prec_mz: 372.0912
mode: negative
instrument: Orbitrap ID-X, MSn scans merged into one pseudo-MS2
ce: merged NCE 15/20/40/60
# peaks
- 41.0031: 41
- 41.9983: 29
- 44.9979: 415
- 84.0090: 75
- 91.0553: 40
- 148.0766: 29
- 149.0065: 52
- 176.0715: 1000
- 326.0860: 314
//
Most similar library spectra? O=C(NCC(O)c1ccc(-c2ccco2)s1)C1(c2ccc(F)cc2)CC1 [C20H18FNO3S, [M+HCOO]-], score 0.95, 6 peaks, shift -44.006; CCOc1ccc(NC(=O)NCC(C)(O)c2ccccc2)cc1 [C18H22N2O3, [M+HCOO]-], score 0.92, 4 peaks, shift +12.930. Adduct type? [M+HCOO]-. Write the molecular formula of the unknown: C18H17NO3S. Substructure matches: amide, alcohol, benzene ring, furan, thiophene. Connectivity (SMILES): Cc1ccccc1C(=O)NCC(O)c1ccc(-c2ccsc2)o1.
